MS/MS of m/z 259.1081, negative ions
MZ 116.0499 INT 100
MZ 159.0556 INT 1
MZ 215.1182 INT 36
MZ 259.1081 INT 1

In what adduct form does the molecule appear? [M-H]-
Which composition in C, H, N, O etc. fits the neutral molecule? C14H16N2O3
Parent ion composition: C14H15N2O3-
Product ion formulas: 215.1182 C13H15N2O-
Compound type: Organic acids and derivatives > Carboxylic acids and derivatives > Amino acids, peptides, and analogues
Functional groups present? carboxylic acid; amide; benzene ring; indole
What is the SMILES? CCCC(NC(=O)c1cc2ccccc2[nH]1)C(=O)O
MS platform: Orbitrap ID-X
Collision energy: NCE 30%
